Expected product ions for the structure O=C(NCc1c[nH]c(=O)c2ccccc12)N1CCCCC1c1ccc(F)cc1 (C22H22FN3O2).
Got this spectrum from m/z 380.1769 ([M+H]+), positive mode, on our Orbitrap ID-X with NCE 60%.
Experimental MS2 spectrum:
HIGH, 30-100%: 146.060 [C9H8NO+],158.060 [C10H8NO+],201.066 [C11H9N2O2+]
MID, 5-30%: 82.065 [C5H8N+],109.045 [C7H6F+],130.065 [C9H8N+],131.049,135.060 [C9H8F+],140.049 [C10H6N+],157.076 [C10H9N2+],178.103 [C11H13FN+],183.055 [C11H7N2O+]
